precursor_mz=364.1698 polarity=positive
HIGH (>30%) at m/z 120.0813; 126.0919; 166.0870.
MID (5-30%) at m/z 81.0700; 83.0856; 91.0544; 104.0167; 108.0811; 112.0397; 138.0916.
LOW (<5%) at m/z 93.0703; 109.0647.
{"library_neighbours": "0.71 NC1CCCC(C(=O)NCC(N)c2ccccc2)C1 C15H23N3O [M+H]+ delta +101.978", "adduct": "[M+H]+", "formula": "C18H25N3O3S", "groups": "amide, thioether, benzene ring", "smiles": "Cc1ccc(NC(=O)CSCC(=O)NC2CCCC(C(N)=O)C2)cc1", "name": "3-[2-({[(4-methylphenyl)carbamoyl]methyl}sulfanyl)acetamido]cyclohexane-1-carboxamide", "instrument": "Bruker timsTOF Pro 2", "collision_energy": "60 eV", "ccs": "195.0"}
